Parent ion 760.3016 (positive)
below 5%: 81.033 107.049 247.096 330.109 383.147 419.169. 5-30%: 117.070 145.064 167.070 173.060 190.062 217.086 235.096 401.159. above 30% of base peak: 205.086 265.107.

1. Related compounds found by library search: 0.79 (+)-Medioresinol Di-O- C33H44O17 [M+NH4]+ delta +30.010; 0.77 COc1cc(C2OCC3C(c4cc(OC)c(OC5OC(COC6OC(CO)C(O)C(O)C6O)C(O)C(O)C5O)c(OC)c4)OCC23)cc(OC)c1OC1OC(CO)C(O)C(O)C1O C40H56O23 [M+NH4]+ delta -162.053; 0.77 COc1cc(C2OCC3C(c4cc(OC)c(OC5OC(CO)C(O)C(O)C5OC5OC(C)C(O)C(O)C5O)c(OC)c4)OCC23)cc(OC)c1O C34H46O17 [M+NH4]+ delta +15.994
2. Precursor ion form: [M+NH4]+
3. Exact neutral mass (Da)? 742.2684
4. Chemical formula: C34H46O18
5. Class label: Lignan glycosides
6. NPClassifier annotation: Shikimates and Phenylpropanoids > Lignans > Furofuranoid lignans
7. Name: Liriodendrin
8. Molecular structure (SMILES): COc1cc(C2OCC3C(c4cc(OC)c(OC5OC(CO)C(O)C(O)C5O)c(OC)c4)OCC23)cc(OC)c1OC1OC(CO)C(O)C(O)C1O
9. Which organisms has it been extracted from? Eleutherococcus senticosus, Viscum album, Kalopanax septemlobus, among others
10. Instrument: Orbitrap ID-X
11. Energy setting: merged NCE 15/20/60
